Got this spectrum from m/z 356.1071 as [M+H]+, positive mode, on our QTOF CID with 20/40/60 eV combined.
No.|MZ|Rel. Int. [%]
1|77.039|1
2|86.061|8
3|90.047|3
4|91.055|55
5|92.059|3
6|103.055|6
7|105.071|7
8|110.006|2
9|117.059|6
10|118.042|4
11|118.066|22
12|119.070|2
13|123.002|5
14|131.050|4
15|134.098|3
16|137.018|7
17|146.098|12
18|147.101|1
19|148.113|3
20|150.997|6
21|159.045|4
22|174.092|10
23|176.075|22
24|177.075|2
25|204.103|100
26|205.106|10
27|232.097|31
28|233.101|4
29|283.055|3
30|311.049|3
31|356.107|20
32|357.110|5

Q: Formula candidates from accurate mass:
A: C18H17N3O3S (+2.1 ppm), C13H15F2N7OS (-8.1 ppm), C8H18F4N5O4P (-9.7 ppm); 93 CHNOPSFCl formulas within 10 ppm
Q: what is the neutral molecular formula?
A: C18H17N3O3S
Q: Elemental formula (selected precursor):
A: C18H18N3O3S+
Q: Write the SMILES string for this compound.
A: CCN1C(=O)COC(c2nc(-c3cccs3)no2)C1c1ccccc1
Q: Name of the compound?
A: rac-(5R,6S)-4-ethyl-5-phenyl-6-[3-(thiophen-2-yl)-1,2,4-oxadiazol-5-yl]morpholin-3-one
